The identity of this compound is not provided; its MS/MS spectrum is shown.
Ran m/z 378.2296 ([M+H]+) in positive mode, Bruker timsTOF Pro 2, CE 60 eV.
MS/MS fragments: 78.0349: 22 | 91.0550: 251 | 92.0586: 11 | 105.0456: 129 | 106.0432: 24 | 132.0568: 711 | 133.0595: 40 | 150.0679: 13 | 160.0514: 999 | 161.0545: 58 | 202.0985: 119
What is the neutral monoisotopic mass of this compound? 377.2216
Annotated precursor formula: C22H28N5O+
Q: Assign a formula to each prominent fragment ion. 202.0985 C11H12N3O+; 160.0514 C8H6N3O+; 132.0568 C7H6N3+; 105.0456 C6H5N2+; 91.0550 C7H7+
Give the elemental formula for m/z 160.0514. C8H6N3O+
Lost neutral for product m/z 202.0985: C11H16N2
Key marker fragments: 91.0550 = benzyl/tropylium
What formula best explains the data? C22H27N5O
What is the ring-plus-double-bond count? 12
What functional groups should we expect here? amide, tertiary amine, benzene ring, pyridine, pyrrolidine, pyrazole
What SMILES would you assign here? Cc1nc2c(cnn2C(C)C)cc1C(=O)NC1CCN(Cc2ccccc2)C1
What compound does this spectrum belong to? N-(1-benzylpyrrolidin-3-yl)-6-methyl-1-(propan-2-yl)-1H-pyrazolo[3,4-b]pyridine-5-carboxamide
